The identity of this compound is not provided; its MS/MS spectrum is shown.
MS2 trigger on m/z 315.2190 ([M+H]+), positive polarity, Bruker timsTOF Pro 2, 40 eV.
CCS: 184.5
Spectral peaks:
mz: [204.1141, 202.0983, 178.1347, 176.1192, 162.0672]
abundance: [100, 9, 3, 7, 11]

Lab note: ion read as [M+H]+, so M = 315.2190 - 1.0073 = 314.2117 Da.
13 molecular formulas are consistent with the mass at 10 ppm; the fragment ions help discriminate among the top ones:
C16H31N2O2P -1.9 ppm, 100%
C17H31ClN2O -2.4 ppm, 100%
C18H26N4O +3.4 ppm, 100%
C11H23FN10 +8.3 ppm, 100%
Peak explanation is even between C18H26N4O and C11H23FN10. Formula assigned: C18H26N4O (+3.4 ppm, RDBE 8).
The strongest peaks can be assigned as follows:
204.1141 C11H14N3O+, loss of C7H13N
202.0983 C11H12N3O+, loss of C7H15N
176.1192 C10H14N3+, loss of C8H13NO
162.0672 C8H8N3O+, loss of C10H19N
Confirmed: O=C(NCc1ccnc(N2CCCC2)c1)NC(C1CC1)C1CC1 (C18H26N4O).
